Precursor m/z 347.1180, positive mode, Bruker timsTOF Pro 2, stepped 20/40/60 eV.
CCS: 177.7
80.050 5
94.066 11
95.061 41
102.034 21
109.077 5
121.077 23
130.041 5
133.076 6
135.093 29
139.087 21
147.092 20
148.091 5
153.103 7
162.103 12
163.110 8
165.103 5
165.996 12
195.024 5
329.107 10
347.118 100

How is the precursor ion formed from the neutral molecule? [M+H]+. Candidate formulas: C16H18N4O3S (+2.2 ppm), C10H18ClF3N6O2 (-7.1 ppm), C11H16F2N8OS (-8.3 ppm); 91 CHNOPSFCl formulas within 10 ppm. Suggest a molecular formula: C16H18N4O3S. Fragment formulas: 139.087 C7H11N2O+, 135.093 C8H11N2+, 121.077 C7H9N2+, 102.034 C7H4N+, 95.061 C5H7N2+. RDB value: 10. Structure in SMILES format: Cn1cc(C2CN(S(=O)(=O)c3ccccc3C#N)CC2CO)cn1. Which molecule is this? 2-{[(3S,4R)-3-(hydroxymethyl)-4-(1-methyl-1H-pyrazol-4-yl)pyrrolidin-1-yl]sulfonyl}benzonitrile.
